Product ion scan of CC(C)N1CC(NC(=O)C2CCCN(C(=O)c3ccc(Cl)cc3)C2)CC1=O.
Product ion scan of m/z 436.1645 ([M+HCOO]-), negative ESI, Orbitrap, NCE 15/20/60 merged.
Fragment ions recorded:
-----
390.1592|100.0 C20H25ClN3O3-
44.9977|16.8
41.9980|13.9 CNO-
222.0683|9.4 C12H13ClNO-
98.0605|7.3 C5H8NO-
154.0054|3.2
111.0002|2.4 C6H4Cl-
180.0211|2.4
-----
